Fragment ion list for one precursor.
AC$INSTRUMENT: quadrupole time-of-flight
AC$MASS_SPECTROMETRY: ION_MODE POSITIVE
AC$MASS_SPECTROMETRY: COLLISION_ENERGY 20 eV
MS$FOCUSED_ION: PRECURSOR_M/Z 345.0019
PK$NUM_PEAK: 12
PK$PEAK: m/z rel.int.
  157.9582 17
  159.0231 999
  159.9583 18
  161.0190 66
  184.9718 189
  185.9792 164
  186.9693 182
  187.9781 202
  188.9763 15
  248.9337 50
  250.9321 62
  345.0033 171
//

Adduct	[M+H]+
Formula	C11H13BrN4O2S
Smiles	c1ccc(Br)c(N(C)S(=O)(=O)c2cnn(CC)c2)n1
Name	N-(3-bromopyridin-2-yl)-1-ethyl-N-methyl-1H-pyrazole-4-sulfonamide
